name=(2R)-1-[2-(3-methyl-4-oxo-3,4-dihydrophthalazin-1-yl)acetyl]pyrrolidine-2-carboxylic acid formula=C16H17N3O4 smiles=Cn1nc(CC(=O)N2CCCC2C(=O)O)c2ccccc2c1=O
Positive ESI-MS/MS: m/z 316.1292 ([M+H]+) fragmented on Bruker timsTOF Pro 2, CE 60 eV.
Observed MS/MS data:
mz	I(rel)
89.0395	12
91.0551	20
102.0475	10
103.0550	29
104.0266	11
116.0502	39
117.0573	22
118.0420	11
118.0658	13
128.0502	25
144.0451	16
145.0530	47
145.0761	11
146.0609	100
155.0617	38
173.0718	14
